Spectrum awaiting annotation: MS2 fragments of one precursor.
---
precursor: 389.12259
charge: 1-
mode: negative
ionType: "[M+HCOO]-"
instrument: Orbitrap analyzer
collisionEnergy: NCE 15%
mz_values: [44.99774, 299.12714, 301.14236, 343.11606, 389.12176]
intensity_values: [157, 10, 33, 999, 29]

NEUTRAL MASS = 344.1260
FRAGMENTS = 343.11606 C19H19O6-, 301.14236 C18H21O4-, 44.99774 CHO2-
FORMULA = C19H20O6
SMILES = CC1CC2(O)OC(=O)C3=C2C(CCC3)C12CC(c1ccoc1)OC2=O
